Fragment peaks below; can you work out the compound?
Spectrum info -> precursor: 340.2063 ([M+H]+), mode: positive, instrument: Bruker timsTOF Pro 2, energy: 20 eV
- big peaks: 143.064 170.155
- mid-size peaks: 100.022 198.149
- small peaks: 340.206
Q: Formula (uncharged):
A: C17H29N3O2S
Q: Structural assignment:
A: CC(C)CC(NC(=O)C(C)(C)C)C(=O)N(C)CCc1nccs1
